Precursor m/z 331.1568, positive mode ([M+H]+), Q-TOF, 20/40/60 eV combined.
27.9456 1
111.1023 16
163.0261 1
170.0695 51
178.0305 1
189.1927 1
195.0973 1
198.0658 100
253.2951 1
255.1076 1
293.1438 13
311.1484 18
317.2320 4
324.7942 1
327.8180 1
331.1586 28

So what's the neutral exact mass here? 330.1492. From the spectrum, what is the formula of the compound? C17H19FN4O2. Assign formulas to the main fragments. 311.1484 C17H19N4O2+; 198.0658 C11H8N3O+; 170.0695 C10H8N3+. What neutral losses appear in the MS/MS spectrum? FH (hydrogen fluoride) to 311.1484. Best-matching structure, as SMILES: O=C(c1cccc(Nc2cnccn2)c1)N1CCCC(F)(CO)C1.
